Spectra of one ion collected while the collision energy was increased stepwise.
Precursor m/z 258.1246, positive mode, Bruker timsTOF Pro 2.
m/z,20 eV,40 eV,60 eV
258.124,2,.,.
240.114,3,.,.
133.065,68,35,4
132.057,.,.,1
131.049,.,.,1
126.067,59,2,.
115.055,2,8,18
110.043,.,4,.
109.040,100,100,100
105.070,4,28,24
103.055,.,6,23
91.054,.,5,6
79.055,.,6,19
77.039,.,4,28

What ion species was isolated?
[M+H]+
Candidate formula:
C14H15N3O2
Structure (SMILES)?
Cn1ccc(C(=O)NC2c3ccccc3CC2O)n1
